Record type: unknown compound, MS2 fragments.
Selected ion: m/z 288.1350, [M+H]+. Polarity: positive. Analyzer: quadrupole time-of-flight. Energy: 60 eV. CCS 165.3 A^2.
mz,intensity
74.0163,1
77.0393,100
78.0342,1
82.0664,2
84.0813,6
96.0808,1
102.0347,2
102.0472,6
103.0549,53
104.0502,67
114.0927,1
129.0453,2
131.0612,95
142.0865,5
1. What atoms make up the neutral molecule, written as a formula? C15H17N3O3
2. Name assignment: 1-[2-(1H-indazol-1-yl)acetyl]-3-methylpyrrolidine-3-carboxylic acid
3. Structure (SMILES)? CC1(C(=O)O)CCN(C(=O)Cn2ncc3ccccc32)C1
